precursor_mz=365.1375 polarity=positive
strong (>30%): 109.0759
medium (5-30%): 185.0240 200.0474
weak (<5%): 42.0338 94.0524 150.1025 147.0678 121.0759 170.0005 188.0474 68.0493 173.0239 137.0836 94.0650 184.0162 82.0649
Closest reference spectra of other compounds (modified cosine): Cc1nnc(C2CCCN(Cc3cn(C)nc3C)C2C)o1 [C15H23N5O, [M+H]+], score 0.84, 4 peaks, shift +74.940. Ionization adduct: [M+H]+. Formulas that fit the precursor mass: C17H21ClN4O3 (0.0 ppm), C14H25Cl2F3N2O (+1.7 ppm), C16H13FN10 (-1.8 ppm); 56 CHNOPSFCl formulas within 5 ppm. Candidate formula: C17H21ClN4O3. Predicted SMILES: COc1cc(OC)c(NC(=O)CN2CCc3c(ncn3C)C2)cc1Cl. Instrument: Orbitrap ID-X. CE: 60% (normalized).
